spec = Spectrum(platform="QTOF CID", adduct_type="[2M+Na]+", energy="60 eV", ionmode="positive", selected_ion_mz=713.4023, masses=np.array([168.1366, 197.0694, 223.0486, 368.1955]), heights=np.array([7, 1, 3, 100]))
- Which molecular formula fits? C19H27N3O3
- Main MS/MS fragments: 368.1955 C19H27N3NaO3+; 223.0486 C11H8N2NaO2+; 168.1366 C8H19NNaO+
- Report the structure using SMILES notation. CC(C)C(O)C(C)(C)CNC(=O)NCc1coc(-c2ccccc2)n1
